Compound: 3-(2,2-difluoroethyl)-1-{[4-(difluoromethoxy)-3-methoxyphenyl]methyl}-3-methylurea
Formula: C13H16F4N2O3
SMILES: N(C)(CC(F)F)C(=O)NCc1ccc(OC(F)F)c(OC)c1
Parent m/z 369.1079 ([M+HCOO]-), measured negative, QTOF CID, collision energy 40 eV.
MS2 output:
mz 74.0406 int 19
mz 109.0419 int 3
mz 117.0220 int 3
mz 145.0149 int 6
mz 146.0628 int 5
mz 148.0408 int 3
mz 150.0557 int 16
mz 158.0201 int 14
mz 158.0598 int 4
mz 173.0419 int 100
mz 176.0725 int 4
mz 184.0191 int 6
mz 198.0343 int 4
mz 200.0524 int 26
mz 205.0769 int 3
mz 213.0245 int 58
mz 228.0484 int 95
mz 268.0626 int 3
